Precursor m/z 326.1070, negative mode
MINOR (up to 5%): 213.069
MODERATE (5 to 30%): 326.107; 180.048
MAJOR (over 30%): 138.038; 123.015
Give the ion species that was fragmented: [M-H]-. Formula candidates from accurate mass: C15H21NO5S (+0.7 ppm), C14H19FN3O3P (-1.6 ppm), C9H19F5N3O2P (+2.4 ppm), C16H17N5OS (-3.4 ppm), C17H23Cl2NO (-4.3 ppm); 24 CHNOPSFCl formulas within 5 ppm. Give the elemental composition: C16H17N5OS. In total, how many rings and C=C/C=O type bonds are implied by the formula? 11. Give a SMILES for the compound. CSc1ccc(NC(=O)CCNc2cnc3cnccn23)cc1. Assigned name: 3-({IMIDAZO[1,2-A]PYRAZIN-3-YL}AMINO)-N-[4-(METHYLSULFANYL)PHENYL]PROPANAMIDE. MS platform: Orbitrap ID-X. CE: stepped or merged NCE 20/30/60.
